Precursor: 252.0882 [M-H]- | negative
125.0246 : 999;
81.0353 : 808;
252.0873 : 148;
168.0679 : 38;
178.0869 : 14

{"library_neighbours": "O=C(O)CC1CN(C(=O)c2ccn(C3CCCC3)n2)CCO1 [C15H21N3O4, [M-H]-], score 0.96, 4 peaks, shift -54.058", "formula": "C12H15NO5", "groups": "carboxylic acid, amide, morpholine, furan", "smiles": "Cc1ccc(C(=O)N2CCOC(CC(=O)O)C2)o1", "name": "2-[4-(5-methylfuran-2-carbonyl)morpholin-2-yl]acetic acid", "instrument": "Bruker timsTOF Pro 2", "collision_energy": "stepped 20/40/60 eV", "ccs": "159.9"}
